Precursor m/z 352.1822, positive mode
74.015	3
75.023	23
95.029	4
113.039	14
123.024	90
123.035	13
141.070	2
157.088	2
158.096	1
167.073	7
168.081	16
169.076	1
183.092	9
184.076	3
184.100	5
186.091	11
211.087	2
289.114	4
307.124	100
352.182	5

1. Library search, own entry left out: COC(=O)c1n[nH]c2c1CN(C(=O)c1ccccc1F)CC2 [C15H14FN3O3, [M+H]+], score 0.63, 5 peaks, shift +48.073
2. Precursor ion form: [M+H]+
3. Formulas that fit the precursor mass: C21H22FN3O (+0.7 ppm), C8H21F4N9O2 (-1.5 ppm), C16H22F5N3 (+4.4 ppm); 21 CHNOPSFCl formulas within 5 ppm
4. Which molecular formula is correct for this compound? C21H22FN3O
5. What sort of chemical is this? Indoles and derivatives / Carbazoles
6. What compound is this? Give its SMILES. CN(C)C1CCc2[nH]c3ccc(NC(=O)c4ccc(F)cc4)cc3c2C1
7. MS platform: Orbitrap ID-X, MSn scans merged into one pseudo-MS2
8. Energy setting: merged NCE 20/30/40/60
